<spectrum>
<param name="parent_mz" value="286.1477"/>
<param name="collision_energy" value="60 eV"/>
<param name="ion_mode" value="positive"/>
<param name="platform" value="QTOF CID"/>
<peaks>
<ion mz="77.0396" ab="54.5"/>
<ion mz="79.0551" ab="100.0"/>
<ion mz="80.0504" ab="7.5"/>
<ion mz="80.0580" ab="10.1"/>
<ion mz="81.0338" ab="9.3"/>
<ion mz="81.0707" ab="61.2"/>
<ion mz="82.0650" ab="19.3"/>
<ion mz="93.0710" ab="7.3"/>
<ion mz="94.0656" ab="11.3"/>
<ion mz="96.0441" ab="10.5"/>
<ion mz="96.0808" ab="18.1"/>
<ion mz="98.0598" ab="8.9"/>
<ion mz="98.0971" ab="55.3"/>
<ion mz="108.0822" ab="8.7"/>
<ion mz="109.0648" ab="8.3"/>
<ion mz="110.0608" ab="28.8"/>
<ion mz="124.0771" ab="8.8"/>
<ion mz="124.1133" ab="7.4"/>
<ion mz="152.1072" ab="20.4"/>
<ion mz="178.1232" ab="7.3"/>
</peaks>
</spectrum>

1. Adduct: [M+H]+
2. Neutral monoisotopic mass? 285.1399
3. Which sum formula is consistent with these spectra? C14H23NO3S
4. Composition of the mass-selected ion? C14H24NO3S+
5. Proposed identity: 1-[(1R,2S)-[1,1'-bi(cyclopropane)]-2-carbonyl]-4-(methanesulfonylmethyl)piperidine
6. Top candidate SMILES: CS(=O)(=O)CC1CCN(C(=O)C2CC2C2CC2)CC1
